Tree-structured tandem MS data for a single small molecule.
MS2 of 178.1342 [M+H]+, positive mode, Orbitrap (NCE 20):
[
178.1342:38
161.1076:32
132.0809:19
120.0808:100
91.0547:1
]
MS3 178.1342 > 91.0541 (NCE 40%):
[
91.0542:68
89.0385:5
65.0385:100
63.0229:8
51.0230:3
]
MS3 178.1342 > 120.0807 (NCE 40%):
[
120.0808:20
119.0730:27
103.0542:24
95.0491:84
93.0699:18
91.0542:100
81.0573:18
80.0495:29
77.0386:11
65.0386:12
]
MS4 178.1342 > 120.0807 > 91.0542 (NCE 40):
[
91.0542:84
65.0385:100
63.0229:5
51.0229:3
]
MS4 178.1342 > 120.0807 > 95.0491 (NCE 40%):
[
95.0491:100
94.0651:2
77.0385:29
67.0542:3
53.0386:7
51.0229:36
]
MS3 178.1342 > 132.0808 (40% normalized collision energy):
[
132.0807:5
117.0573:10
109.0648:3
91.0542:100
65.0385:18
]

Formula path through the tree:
C10H16N3+ -(C3H9N3)-> C7H7+
C10H16N3+ -(C2H6N2)-> C8H10N+ -(CH3N)-> C7H7+
C10H16N3+ -(CH6N2)-> C9H10N+
FORMULA	C10H15N3
SMILES	CC(N)=NCc1cccc(CN)c1
